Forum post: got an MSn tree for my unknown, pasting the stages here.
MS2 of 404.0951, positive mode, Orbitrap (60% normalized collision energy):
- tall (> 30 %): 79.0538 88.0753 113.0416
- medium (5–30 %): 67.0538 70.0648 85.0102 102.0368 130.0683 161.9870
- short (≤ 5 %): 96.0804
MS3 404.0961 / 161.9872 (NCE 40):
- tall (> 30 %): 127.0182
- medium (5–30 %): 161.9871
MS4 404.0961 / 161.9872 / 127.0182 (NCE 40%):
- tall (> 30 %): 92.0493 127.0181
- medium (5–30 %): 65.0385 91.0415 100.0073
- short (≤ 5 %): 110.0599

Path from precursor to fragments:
C17H24Cl2N3O2S+, minus C11H18N2O2S gives C6H6Cl2N+, minus Cl gives C6H6ClN+
Q: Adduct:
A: [M+H]+
Q: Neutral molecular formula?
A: C17H23Cl2N3O2S
Q: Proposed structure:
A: O=C(NCC1(N2CCOCC2)CCSCC1)Nc1ccc(Cl)c(Cl)c1
